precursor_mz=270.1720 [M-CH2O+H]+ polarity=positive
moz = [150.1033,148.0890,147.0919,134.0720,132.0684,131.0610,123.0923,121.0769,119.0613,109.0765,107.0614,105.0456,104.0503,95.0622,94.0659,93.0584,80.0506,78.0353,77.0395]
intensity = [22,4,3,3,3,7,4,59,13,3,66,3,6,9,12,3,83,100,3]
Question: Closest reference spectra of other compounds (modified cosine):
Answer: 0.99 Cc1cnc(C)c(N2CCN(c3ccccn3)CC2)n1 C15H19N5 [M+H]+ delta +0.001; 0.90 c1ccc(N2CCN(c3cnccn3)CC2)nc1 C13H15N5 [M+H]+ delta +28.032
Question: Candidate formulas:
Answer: C16H21N5O (+2.3 ppm), C10H23F2N5O3 (-5.4 ppm), C13H25N5OS (-9.0 ppm), C10H26ClN5O3 (+9.6 ppm); 16 CHNOPSFCl formulas within 10 ppm
Question: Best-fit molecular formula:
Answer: C16H21N5O
Question: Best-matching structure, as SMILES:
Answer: CC(=O)N1CCC(Nc2cccc(-c3ncn(C)n3)c2)CC1
Question: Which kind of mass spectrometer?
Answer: Bruker timsTOF Pro 2
Question: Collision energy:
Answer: 60 eV
Question: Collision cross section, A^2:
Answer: 166.7
